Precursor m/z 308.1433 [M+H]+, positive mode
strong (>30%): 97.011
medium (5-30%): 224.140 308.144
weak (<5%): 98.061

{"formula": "C15H21N3O2S", "fragments": "224.140 C11H18N3O2+, 97.011 C5H5S+", "rdbe": "7", "smiles": "O=C1CCC(C(=O)N2CCCN(Cc3cccs3)CC2)N1", "instrument": "Bruker timsTOF Pro 2", "collision_energy": "stepped 20/40/60 eV", "ccs": "165.1"}
